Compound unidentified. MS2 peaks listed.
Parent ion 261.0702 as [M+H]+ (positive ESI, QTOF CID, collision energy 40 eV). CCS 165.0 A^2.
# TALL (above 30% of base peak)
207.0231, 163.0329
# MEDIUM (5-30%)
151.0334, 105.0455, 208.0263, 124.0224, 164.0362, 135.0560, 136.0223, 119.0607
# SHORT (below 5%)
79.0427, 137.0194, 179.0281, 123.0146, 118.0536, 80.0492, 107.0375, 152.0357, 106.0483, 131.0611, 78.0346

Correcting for [M+H]+, the parent compound comes out at 261.0702 - 1.0073 = 260.0629 Da.
Formula: C13H12N2O2S, +3.7 ppm, RDBE 9 (one of 36 candidates at 10 ppm).
Breaking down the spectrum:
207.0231 C9H7N2O2S+, loss of C4H6
163.0329 C8H7N2S+, loss of C5H6O2
136.0223 C7H6NS+, loss of C6H7NO2
124.0224 C6H6NS+, loss of C7H7NO2
79.0427 C5H5N+, loss of C8H8NO2S
Annotation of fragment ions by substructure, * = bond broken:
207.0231 *OC(=O)c1cnc(-c2ccncc2)s1
163.0329 *c1cnc(-c2ccncc2)s1
79.0427 *c1ccncc1
Formula C13H12N2O2S - structure C=CC(C)OC(=O)c1cnc(-c2ccncc2)s1.
